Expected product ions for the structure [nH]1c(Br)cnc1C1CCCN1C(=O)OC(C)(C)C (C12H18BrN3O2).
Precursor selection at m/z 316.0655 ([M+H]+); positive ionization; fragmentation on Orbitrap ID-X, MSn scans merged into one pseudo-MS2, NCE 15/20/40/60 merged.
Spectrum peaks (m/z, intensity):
- Major [over 30%]: 70.0649 146.9551 216.0131 260.0028
- Moderate [5 to 30%]: 68.0368 119.0602 119.9442 198.9865
- Minor [up to 5%]: 41.0260 92.9334 120.0680 316.0655
